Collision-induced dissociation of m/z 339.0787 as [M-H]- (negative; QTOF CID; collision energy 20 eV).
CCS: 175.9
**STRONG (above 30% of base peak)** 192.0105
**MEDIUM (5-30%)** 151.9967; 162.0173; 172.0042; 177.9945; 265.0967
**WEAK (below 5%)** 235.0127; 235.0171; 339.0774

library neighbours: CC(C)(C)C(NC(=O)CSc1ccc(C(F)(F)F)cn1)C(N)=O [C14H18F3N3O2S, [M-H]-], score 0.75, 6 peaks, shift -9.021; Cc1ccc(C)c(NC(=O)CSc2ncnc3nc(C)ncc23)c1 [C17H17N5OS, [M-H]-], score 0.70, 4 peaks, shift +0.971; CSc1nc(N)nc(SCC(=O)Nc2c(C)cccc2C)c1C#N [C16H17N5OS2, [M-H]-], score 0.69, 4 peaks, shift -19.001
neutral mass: 340.0857
candidate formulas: C16H15F3N2OS (+0.8 ppm), C13H13F5N2O3 (+3.9 ppm), C15H17FN2O4S (-9.8 ppm); 102 CHNOPSFCl formulas within 10 ppm
formula: C16H15F3N2OS
fragments: 192.0105 C7H5F3NS-; 177.9945 C6H3F3NS-; 172.0042 C7H4F2NS-; 151.9967 C7H3FNS-
rdbe: 9
smiles: O=C(CSc1ccc(C(F)(F)F)cn1)NCCc1ccccc1
name: N-(2-phenylethyl)-2-{[5-(trifluoromethyl)pyridin-2-yl]sulfanyl}acetamide
